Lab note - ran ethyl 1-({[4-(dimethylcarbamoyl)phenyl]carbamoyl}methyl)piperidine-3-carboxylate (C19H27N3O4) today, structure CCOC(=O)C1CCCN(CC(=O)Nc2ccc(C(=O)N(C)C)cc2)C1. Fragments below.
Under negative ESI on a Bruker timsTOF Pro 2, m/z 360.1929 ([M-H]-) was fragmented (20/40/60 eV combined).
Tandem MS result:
STRONG (> 30 %): [163.0869, 314.1513]
MEDIUM (5–30 %): [220.1055]
WEAK (≤ 5 %): [91.0417, 124.0747, 147.0565, 221.1129]
CCS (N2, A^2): 200.7
